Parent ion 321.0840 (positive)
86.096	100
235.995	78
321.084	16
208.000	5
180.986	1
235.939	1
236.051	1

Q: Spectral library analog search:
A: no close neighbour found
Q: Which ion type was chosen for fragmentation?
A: [M+H]+
Q: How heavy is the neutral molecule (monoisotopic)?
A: 320.0766
Q: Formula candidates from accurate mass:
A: C14H16N4OS2 (+0.5 ppm), C11H12ClF3N6 (+1.0 ppm), C11H17FN4O2S2 (-3.0 ppm), C18H15ClF2O (-3.8 ppm), C12H21N2O2PS2 (-4.6 ppm); 42 CHNOPSFCl formulas within 5 ppm
Q: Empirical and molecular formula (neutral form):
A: C14H16N4OS2
Q: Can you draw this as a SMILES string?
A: Oc1c(C(c2ccsc2)N2CCCCC2)sc2ncnn12
Q: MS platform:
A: Orbitrap ID-X
Q: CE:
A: 20% (normalized)
